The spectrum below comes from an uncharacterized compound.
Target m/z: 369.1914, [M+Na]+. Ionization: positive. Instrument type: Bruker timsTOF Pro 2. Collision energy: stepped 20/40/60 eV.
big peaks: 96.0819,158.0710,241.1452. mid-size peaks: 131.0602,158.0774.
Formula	C18H26N4O3
Smiles	NC(=O)c1cccc(C(=O)NCC2CCN(C3CCOCC3)CC2)n1
